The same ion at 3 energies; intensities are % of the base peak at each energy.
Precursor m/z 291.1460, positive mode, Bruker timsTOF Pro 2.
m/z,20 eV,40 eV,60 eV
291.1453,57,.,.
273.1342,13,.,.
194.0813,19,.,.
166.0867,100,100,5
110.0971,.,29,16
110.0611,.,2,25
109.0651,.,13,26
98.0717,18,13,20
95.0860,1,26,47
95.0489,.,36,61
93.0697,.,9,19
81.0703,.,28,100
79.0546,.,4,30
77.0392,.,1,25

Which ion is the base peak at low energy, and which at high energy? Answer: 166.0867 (C9H12NO2+) and 81.0703 (C6H9+), respectively.
Question: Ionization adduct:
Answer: [M+H]+
Question: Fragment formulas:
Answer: 273.1342 C14H17N4O2+, 194.0813 C10H12NO3+, 166.0867 C9H12NO2+, 110.0971 C7H12N+, 110.0611 C6H8NO+, 109.0651 C7H9O+, 98.0717 C4H8N3+, 95.0860 C7H11+
Question: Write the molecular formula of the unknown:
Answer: C14H18N4O3
Question: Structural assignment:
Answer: Cn1ccc(NC(=O)CN2C(=O)C3CCCCC3C2=O)n1
Question: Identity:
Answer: 2-(1,3-dioxo-octahydro-1H-isoindol-2-yl)-N-(1-methyl-1H-pyrazol-3-yl)acetamide
